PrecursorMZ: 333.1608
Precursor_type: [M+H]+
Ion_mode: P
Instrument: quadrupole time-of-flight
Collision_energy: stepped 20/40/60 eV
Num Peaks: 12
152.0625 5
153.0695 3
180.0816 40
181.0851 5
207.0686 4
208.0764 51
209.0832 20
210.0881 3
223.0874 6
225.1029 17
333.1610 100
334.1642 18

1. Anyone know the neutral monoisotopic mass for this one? 332.1525
2. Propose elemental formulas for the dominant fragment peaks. 225.1029 C14H13N2O+, 208.0764 C14H10NO+, 180.0816 C13H10N+
3. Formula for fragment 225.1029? C14H13N2O+
4. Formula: C21H20N2O2
5. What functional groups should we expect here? amide, benzene ring, pyridine, furan
6. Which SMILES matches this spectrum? O=C(CC1C=CCC1)NC(c1cccnc1)c1cc2ccccc2o1
